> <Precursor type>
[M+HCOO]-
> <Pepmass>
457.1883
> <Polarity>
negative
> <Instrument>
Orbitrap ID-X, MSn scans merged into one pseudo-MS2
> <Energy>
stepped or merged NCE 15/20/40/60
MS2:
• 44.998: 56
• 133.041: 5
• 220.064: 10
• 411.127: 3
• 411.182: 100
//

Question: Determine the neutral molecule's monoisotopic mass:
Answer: 412.1899
Question: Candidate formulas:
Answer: C16H26FN8O2P (+0.1 ppm), C25H24N4O2 (+0.4 ppm), C25H32OS2 (+1.6 ppm), C15H25FN10OS (-4.0 ppm); 58 CHNOPSFCl formulas within 5 ppm
Question: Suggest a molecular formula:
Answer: C25H24N4O2
Question: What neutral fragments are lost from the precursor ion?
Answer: CH2O2 (formic acid from the adduct) to 411.182
Question: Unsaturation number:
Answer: 16
Question: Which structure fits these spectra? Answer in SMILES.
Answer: CC(C)Cn1c(=O)c(-c2ccc(C(=O)NCc3ccncc3)cc2)nc2ccccc21
Question: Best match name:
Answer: 4-[4-(2-METHYLPROPYL)-3-OXO-3,4-DIHYDROQUINOXALIN-2-YL]-N-[(PYRIDIN-4-YL)METHYL]BENZAMIDE
